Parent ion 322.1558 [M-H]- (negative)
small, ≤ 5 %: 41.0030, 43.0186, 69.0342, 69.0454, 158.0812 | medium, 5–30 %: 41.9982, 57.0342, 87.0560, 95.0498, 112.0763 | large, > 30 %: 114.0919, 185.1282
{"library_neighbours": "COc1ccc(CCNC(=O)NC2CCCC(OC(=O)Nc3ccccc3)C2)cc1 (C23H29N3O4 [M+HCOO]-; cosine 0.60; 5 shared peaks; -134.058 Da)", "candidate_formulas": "C11H22F5N3O2 (-0.4 ppm), C16H25ClF3N (+1.0 ppm), C11H25N5O4S (+1.1 ppm), C10H23FN7O2P (-1.3 ppm), C16H22FN3O3 (-4.5 ppm); 14 CHNOPSFCl formulas within 5 ppm", "formula": "C16H22FN3O3", "precursor_ion": "C16H21FN3O3-", "fragments": "185.1282 C9H17N2O2-, 114.0919 C6H12NO-, 112.0763 C6H10NO-, 57.0342 C3H5O-, 41.9982 CNO-", "diagnostic_ions": "41.9982 = cyanate", "smiles": "CCNC(=O)NC1CCCC(OC(=O)Nc2ccc(F)cc2)C1", "name": "3-(3-Ethylureido)cyclohexyl (4-fluorophenyl)carbamate", "instrument": "Orbitrap ID-X, MSn scans merged into one pseudo-MS2", "collision_energy": "merged NCE 15/20/40/60"}
